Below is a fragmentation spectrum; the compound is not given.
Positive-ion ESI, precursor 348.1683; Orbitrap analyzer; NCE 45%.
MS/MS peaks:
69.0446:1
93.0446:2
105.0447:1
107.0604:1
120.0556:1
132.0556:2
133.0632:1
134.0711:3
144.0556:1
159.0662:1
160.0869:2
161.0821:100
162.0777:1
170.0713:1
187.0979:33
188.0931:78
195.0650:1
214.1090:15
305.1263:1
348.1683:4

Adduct [M+H]+ -> M = 348.1683 - 1.0073 = 347.1610 Da
With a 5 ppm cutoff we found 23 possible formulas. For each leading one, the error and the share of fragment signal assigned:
C17H17N9 +1.0 ppm, 99%
C16H22ClN7 -4.3 ppm, 99%
C16H21N5O4 +4.8 ppm, 100%
Rather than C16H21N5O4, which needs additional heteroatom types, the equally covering C17H17N9 is selected (+1.0 ppm, RDBE 14).
Major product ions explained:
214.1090 C11H12N5+, loss of C6H6N4
188.0931 C9H10N5+, loss of C8H8N4
187.0979 C10H11N4+, loss of C7H7N5
161.0821 C8H9N4+, loss of C9H9N5
134.0711 C7H8N3+, loss of C10H10N6
Taken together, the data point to c1cnn(-c2cc(N3CCN(c4nccn5nccc45)CC3)ncn2)c1 (C17H17N9).
